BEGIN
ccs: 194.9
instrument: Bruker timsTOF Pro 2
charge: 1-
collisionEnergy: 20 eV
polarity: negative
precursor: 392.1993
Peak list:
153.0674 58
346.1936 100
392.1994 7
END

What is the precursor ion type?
[M+HCOO]-
What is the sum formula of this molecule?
C19H26FN3O2
Substructure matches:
lactam; urea; benzene ring; piperidine; aryl fluoride
Identify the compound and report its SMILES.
Cc1cc(F)ccc1C1CCN(C(=O)NCC2(C)CCC(=O)N2)CC1
